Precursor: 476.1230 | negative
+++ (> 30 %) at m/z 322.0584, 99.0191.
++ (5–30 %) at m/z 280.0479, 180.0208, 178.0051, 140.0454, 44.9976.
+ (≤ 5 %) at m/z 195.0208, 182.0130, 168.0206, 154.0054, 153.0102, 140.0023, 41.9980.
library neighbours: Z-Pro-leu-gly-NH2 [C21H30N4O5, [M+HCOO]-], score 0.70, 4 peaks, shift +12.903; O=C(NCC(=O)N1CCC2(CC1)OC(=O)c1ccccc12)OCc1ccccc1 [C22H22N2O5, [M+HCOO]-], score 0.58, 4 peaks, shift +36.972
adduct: [M+HCOO]-
neutral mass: 431.1248
formula: C21H22ClN3O5
fragments: 44.9976 CHO2-; 41.9980 CNO-
smiles: O=C(CNC(=O)OCc1ccccc1)NCCN1Cc2cc(Cl)ccc2OCC1=O
instrument: Orbitrap ID-X
collision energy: stepped or merged NCE 15/20/60
